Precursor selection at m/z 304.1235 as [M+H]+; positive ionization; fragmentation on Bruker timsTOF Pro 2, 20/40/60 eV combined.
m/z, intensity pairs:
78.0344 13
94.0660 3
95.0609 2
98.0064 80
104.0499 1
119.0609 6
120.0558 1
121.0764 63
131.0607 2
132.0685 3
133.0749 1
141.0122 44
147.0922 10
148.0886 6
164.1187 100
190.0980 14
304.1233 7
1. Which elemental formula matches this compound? C14H17N5OS
2. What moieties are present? aniline nitrogen; urea; pyridine; piperazine; thiazole
3. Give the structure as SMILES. O=C(NCc1nccs1)N1CCN(c2ccccn2)CC1
4. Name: 4-(pyridin-2-yl)-N-[(1,3-thiazol-2-yl)methyl]piperazine-1-carboxamide
